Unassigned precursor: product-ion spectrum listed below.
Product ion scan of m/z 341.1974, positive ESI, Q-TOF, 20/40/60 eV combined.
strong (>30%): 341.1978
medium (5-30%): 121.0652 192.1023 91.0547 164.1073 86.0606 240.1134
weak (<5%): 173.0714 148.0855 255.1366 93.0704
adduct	[M+H]+
fragments	192.1023 C11H14NO2+; 164.1073 C10H14NO+; 121.0652 C8H9O+; 91.0547 C7H7+; 86.0606 C4H8NO+
diagnostic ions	91.0547 = benzyl/tropylium
formula	C19H24N4O2
smiles	CN(C)C(=O)COc1ccccc1CNc1ccnc(C2(C)CC2)n1
